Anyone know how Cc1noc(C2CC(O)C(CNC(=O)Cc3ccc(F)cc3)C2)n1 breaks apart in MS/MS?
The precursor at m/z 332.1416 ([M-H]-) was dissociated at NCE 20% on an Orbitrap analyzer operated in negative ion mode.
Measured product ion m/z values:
mz,intensity,formula
332.141,100,C17H19FN3O3-
41.998,36,CNO-
222.088,21,C10H12N3O3-
179.082,11,C9H11N2O2-
109.045,3,C7H6F-
152.051,3,
161.071,2,C9H9N2O-
